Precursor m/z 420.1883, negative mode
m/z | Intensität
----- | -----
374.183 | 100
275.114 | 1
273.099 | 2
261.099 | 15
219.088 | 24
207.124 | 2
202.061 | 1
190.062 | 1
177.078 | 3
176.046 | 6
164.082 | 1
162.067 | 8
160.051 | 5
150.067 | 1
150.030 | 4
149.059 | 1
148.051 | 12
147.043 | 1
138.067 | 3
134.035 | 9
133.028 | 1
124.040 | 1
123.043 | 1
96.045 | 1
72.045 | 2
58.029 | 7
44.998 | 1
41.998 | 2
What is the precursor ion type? [M+HCOO]-
Which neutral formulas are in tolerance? C18H25N5O4 (-1.5 ppm), C19H26FN5S (+2.1 ppm), C18H28ClF2N3O (+3.2 ppm); 28 CHNOPSFCl formulas within 5 ppm
Candidate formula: C18H25N5O4
Product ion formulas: 374.183 C18H24N5O4-, 261.099 C12H13N4O3-, 162.067 C8H8N3O-, 148.051 C7H6N3O-, 134.035 C6H4N3O-
Signature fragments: 41.998 = cyanate
Compound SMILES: COc1ccc(NC(=O)C2CCNC(=O)C2)c(N2CCN(C(C)=O)CC2)n1
MS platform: Orbitrap ID-X
CE: NCE 15/20/60 merged
